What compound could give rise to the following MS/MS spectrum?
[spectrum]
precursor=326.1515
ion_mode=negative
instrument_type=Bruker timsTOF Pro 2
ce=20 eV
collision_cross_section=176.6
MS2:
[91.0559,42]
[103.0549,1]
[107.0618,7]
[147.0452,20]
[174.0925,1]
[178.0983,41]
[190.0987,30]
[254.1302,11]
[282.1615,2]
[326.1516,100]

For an [M-H]- ion, the uncharged species has mass 326.1515 + 1.0073 = 327.1588 Da.
Accurate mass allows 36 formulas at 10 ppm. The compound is C18H21N3O3 (+1.5 ppm, 10 rings plus double bonds).
Interpretation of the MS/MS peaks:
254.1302 C15H16N3O-, loss of C3H4O2
190.0987 C10H12N3O-, loss of C8H8O2
178.0983 C9H12N3O-, loss of C9H8O2
147.0452 C9H7O2-, loss of C9H13N3O
107.0618 C6H7N2-, loss of C12H13NO3
91.0559 C7H7-, loss of C11H13N3O3
Taken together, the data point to CCN(C(=O)c1cnc2n1CCC2)C(Cc1ccccc1)C(=O)O (C18H21N3O3).
